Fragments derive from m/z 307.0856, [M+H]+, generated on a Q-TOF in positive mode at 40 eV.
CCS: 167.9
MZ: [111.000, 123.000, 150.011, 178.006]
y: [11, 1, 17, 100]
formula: C15H15ClN2O3
groups: amide, alcohol, benzene ring, aryl chloride
smiles: Cc1onc(-c2cccc(Cl)c2)c1C(=O)N1CC(C)(O)C1
